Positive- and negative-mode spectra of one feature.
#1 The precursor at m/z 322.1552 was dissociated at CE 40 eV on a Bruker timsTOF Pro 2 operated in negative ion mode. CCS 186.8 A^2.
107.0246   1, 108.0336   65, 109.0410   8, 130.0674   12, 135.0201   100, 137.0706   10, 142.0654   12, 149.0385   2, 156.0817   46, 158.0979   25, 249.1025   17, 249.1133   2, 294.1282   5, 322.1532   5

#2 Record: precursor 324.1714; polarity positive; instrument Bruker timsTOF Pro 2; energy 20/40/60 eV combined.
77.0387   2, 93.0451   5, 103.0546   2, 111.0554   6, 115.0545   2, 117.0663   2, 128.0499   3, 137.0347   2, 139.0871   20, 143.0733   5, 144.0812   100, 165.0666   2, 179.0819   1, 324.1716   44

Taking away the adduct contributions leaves 323.1625 from 322.1552 as [M-H]-, 323.1641 from 324.1714 as [M+H]+.
Formula	C19H21N3O2
Fragments	from the [M+H]+ precursor, 144.0812 C10H10N+, 143.0733 C10H9N+, 139.0871 C7H11N2O+, 111.0554 C5H7N2O+, 93.0451 C5H5N2+
Smiles	CCn1cc(NC(=O)CCc2cn(C)c3ccccc23)ccc1=O
Name	N-(1-ethyl-6-oxo-1,6-dihydropyridin-3-yl)-3-(1-methyl-1H-indol-3-yl)propanamide
